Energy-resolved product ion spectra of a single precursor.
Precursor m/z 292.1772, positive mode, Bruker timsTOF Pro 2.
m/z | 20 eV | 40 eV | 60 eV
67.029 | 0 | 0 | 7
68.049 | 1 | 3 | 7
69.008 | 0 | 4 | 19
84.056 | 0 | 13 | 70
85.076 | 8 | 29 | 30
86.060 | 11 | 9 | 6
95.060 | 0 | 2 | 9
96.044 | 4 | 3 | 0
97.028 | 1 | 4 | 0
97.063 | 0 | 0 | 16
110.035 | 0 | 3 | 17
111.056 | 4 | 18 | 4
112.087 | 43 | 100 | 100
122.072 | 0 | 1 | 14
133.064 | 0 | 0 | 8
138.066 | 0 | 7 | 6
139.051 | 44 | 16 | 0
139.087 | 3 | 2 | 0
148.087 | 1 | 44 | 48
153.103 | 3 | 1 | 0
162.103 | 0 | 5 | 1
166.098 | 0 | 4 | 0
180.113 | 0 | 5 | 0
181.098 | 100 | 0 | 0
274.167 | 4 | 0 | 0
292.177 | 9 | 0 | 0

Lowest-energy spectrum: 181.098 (C9H13N2O2+) on top. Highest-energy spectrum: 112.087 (C5H10N3+) on top.
ADDUCT: [M+H]+
FORMULA: C14H21N5O2
SMILES: CCCc1noc(CCCC(=O)Nc2cc(CC)n[nH]2)n1
